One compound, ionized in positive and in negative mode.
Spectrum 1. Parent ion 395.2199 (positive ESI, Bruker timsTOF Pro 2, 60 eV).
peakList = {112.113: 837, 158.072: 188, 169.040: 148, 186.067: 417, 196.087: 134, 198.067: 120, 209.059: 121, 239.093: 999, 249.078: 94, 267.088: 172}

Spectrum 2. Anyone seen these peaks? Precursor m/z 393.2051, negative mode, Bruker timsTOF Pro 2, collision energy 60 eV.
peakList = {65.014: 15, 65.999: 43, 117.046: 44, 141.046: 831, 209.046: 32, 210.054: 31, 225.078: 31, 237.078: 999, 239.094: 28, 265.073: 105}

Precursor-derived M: 394.2126 from 395.2199 as [M+H]+; 394.2124 from 393.2051 as [M-H]-.
FORMULA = C21H26N6O2
FRAGMENTS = from the [M+H]+ precursor, 267.088 C14H11N4O2+, 249.078 C14H9N4O+, 239.093 C13H11N4O+, 112.113 C7H14N+
SMILES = CC1CCC(CNC(=O)CCc2nc3c(cnn3-c3ccccc3)c(=O)[nH]2)N1C
